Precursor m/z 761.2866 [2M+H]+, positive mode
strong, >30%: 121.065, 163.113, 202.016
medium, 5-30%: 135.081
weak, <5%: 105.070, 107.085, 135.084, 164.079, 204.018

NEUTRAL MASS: 380.1406
FORMULA: C18H24N2O5S
FRAGMENTS: 202.016 C7H8NO4S+; 163.113 C11H15O+; 121.065 C8H9O+
RDBE: 8
NAME: 2-methyl-N-[(2-methyl-4-propoxyphenyl)methyl]-5-(methylsulfamoyl)furan-3-carboxamide
SMILES: CCCOc1ccc(CNC(=O)c2cc(S(=O)(=O)NC)oc2C)c(C)c1
INSTRUMENT: Bruker timsTOF Pro 2
COLLISION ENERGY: 60 eV
CCS: 284.8
